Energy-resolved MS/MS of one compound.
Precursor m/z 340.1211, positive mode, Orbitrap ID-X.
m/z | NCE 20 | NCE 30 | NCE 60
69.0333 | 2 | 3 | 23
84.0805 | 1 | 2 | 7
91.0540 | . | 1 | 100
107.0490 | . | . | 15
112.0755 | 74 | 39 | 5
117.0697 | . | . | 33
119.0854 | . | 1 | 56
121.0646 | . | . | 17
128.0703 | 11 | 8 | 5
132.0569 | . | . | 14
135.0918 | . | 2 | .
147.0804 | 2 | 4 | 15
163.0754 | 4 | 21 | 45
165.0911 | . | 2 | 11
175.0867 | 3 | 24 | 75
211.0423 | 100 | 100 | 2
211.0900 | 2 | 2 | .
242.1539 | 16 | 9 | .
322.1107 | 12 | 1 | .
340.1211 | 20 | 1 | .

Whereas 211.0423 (C10H11O3S+) is the most intense fragment under gentle conditions, 91.0540 (C7H7+) prevails under harsh ones.
{"adduct": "[M+H]+", "fragments": "322.1107 C16H20NO4S+, 211.0423 C10H11O3S+, 147.0804 C10H11O+, 132.0569 C9H8O+, 128.0703 C6H10NO2+, 119.0854 C9H11+, 117.0697 C9H9+, 112.0755 C6H10NO+", "formula": "C16H21NO5S", "smiles": "CC1C(C(=O)O)CCN1S(=O)(=O)c1ccc2c(c1)CC(C)(C)O2"}
